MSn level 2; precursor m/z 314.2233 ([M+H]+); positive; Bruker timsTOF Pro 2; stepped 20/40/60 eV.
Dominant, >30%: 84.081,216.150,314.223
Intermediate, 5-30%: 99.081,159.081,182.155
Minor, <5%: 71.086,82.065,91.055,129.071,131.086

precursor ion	C19H28N3O+
fragments	216.150 C13H18N3+; 182.155 C11H20NO+; 99.081 C6H11O+; 91.055 C7H7+; 84.081 C5H10N+
formula	C19H27N3O
rdbe	8
groups	amide; aniline nitrogen; nitrile; benzene ring; piperidine
smiles	CC(C)(C)CC(=O)N1CCC(Nc2ccc(CC#N)cc2)CC1
